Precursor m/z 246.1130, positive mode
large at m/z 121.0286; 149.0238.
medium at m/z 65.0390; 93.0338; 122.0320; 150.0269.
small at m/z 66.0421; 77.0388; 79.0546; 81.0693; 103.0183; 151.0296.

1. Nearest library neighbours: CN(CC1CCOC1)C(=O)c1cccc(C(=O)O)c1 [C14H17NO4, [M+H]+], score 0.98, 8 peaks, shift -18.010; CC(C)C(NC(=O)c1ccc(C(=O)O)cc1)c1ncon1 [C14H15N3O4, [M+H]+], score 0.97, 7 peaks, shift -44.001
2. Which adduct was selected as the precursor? [M+H]+
3. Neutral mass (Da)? 245.1052
4. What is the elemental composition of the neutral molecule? C14H15NO3
5. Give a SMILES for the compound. c1cc(C(=O)O)ccc1C(=O)N1CCC(=C)CC1
6. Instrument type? Bruker timsTOF Pro 2
7. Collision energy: 40 eV
8. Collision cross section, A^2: 156.9
